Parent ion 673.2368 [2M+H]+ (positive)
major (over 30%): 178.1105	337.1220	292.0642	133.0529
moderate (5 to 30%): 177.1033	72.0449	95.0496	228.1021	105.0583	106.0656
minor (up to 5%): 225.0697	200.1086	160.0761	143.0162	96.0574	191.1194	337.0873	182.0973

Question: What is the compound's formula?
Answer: C16H20N2O4S
Question: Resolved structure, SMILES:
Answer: Cc1cc(S(=O)(=O)Nc2cc(C(=O)N(C)C)ccc2C)c(C)o1
Question: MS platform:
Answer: Bruker timsTOF Pro 2
Question: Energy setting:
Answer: 60 eV
Question: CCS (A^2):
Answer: 247.7
